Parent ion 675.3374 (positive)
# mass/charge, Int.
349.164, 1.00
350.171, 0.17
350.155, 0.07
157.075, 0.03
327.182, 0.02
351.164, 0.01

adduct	[2M+Na]+
formula	C18H22N4O2
smiles	O=C(c1[nH]nc2c1CCCC2)N1CCC(OCc2ccncc2)C1
instrument	Bruker timsTOF Pro 2
collision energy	40 eV
ccs	252.9
